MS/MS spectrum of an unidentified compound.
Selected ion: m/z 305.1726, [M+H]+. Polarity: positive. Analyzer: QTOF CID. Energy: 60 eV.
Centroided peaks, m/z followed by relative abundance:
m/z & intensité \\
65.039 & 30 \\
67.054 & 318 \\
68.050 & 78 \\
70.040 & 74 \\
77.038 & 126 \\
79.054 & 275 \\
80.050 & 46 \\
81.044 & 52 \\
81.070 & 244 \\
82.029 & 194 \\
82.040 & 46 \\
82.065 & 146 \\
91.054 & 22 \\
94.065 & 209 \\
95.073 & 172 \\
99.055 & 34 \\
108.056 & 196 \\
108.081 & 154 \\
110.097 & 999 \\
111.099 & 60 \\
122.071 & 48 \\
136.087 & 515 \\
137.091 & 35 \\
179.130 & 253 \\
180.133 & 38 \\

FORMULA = C14H20N6O2
SMILES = c1(NC(=O)CN2CCCC(Cn3cncn3)C2)cc(C)no1
